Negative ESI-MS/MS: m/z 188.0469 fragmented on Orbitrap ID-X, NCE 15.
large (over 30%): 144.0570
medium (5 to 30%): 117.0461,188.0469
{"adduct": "[M-H]-", "candidate_formulas": "C9H7N3O2 (+1.9 ppm), C4H10F3N3S (-3.0 ppm), C6H8FN3O3 (-4.2 ppm)", "formula": "C9H7N3O2", "fragments": "144.0570 C8H6N3-", "smiles": "O=C(O)c1cnn(-c2ccncc2)c1", "name": "1-(Pyridin-4-yl)-1H-pyrazole-4-carboxylic acid"}
